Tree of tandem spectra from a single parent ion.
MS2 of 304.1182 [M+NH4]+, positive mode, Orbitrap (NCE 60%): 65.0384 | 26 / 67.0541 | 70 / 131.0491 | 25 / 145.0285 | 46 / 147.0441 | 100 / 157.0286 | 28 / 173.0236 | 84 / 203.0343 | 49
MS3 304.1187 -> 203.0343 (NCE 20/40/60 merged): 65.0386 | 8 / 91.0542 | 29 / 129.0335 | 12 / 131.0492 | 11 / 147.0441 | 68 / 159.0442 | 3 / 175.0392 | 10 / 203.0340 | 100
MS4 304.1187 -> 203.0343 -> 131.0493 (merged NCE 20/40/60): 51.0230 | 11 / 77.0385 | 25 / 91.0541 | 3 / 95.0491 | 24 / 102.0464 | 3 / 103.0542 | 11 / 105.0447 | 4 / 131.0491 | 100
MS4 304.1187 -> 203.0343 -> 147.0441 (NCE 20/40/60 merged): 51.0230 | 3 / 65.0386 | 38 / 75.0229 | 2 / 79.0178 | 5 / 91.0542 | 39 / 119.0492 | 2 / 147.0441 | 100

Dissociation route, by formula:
C16H18NO5+ -(C5H11NO)-> C11H7O4+ -(C2O2)-> C9H7O2+
1. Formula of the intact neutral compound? C16H14O5
2. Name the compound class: Furanocoumarins
3. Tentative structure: C1(C)(C)OC1COc1c2occc2cc2ccc(=O)oc12
4. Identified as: Heraclenin
5. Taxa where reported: Prangos uloptera, Ammi majus, Stauranthus perforatus, Phebalium filifolium, among others
